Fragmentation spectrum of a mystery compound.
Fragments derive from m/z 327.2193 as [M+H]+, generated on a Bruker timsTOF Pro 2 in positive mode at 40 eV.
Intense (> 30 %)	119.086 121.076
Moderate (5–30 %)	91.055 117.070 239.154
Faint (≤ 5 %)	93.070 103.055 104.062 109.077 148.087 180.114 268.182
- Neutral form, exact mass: 326.2107
- Ion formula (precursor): C19H27N4O+
- Fragmentation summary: 239.154 C16H19N2+; 121.076 C7H9N2+; 119.086 C9H11+; 117.070 C9H9+; 91.055 C7H7+
- Note: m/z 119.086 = C9H11+
- What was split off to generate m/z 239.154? C3H8N2O
- Which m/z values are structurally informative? 91.055 = benzyl/tropylium
- What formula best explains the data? C19H26N4O
- Total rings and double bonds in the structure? 9
- Which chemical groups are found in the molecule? amide, tertiary amine, benzene ring, pyrrolidine, imidazole
- Putative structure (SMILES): CCc1ccccc1CN1CC(NC(C)=O)C(c2nccn2C)C1
